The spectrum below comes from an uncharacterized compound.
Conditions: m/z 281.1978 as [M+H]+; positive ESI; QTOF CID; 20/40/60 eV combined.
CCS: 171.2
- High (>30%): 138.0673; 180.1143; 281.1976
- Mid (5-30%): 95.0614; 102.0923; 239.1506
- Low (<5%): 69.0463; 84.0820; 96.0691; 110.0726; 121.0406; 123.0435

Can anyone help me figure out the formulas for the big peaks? 239.1506 C11H19N4O2+, 180.1143 C9H14N3O+, 138.0673 C6H8N3O+, 102.0923 C5H12NO+, 95.0614 C5H7N2+
Q: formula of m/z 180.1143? C9H14N3O+
Losses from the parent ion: C3H6 (propene) to 239.1506
Give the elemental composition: C14H24N4O2
Count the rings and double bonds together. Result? 5
Give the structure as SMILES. C(O)C1CCCN1C(=O)Nc1c(C)nn(C(C)C)c1C
Exam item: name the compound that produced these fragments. (2S)-N-[3,5-dimethyl-1-(propan-2-yl)-1H-pyrazol-4-yl]-2-(hydroxymethyl)pyrrolidine-1-carboxamide
